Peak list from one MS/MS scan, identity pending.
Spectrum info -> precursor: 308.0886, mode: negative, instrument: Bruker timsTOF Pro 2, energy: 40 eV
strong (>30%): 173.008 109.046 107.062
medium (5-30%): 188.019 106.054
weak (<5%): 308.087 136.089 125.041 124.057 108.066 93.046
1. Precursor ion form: [M-H]-
2. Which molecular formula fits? C14H16FN3O2S
3. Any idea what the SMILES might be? Cc1cc(S(=O)(=O)N2CCC(c3ncc[nH]3)C2)ccc1F
